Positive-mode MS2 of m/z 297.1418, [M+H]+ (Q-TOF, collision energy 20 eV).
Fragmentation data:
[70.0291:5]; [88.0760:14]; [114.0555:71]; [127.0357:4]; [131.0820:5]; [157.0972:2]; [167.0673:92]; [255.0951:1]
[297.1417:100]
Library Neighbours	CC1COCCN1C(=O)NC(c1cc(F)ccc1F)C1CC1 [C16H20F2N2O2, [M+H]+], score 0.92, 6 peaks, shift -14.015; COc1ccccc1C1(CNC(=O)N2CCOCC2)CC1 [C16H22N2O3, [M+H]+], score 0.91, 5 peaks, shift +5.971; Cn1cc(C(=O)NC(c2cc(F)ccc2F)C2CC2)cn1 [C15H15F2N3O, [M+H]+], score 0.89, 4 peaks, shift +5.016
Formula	C15H18F2N2O2
Name	N-[cyclopropyl(2,5-difluorophenyl)methyl]morpholine-4-carboxamide
Smiles	O=C(NC(c1cc(F)ccc1F)C1CC1)N1CCOCC1
